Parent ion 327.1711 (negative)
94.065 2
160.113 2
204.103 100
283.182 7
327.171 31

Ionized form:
[M-H]-
Exact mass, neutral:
328.1787
Possible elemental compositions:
C19H24N2O3 (-1.0 ppm), C12H30ClN4O2P (-3.4 ppm), C15H28N4S2 (+8.6 ppm); 37 CHNOPSFCl formulas within 10 ppm
Which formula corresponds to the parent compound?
C19H24N2O3
What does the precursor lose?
CO2 (carbon dioxide) to 283.182
Q: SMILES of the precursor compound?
O=C(NC1CC1C1CC1)N1CCC(c2ccccc2C(=O)O)CC1
Which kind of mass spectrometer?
Bruker timsTOF Pro 2
Collision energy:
20 eV
Collision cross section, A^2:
185.1
